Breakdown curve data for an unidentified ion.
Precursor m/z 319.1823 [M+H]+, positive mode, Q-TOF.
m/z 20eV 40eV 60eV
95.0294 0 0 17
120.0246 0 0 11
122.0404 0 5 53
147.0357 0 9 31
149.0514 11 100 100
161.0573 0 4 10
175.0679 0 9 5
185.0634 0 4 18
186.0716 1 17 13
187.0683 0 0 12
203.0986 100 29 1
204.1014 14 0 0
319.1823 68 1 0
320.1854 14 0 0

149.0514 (C8H6FN2+) becomes the base peak at high energy, while 203.0986 (C12H12FN2+) holds that role at low energy.
FRAGMENTS	203.0986 C12H12FN2+, 187.0683 C11H8FN2+, 186.0716 C12H9FN+, 185.0634 C12H8FN+, 149.0514 C8H6FN2+, 147.0357 C8H4FN2+, 122.0404 C7H5FN+, 120.0246 C7H3FN+
FORMULA	C18H23FN2O2
SMILES	N#Cc1cc(F)ccc1N1CCC(OCC2CCCCO2)CC1
NAME	5-fluoro-2-{4-[(oxan-2-yl)methoxy]piperidin-1-yl}benzonitrile
